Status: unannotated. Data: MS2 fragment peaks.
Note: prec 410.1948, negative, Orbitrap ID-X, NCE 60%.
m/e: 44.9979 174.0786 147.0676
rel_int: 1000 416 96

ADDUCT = [M+HCOO]-
FORMULA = C19H23N7O
SMILES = c1cc(N(C)C)ccc1C(=O)N1CCN(c2cc(C)n3cnnc3n2)CC1
NAME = N,N-DIMETHYL-4-(4-{5-METHYL-[1,2,4]TRIAZOLO[4,3-A]PYRIMIDIN-7-YL}PIPERAZINE-1-CARBONYL)ANILINE
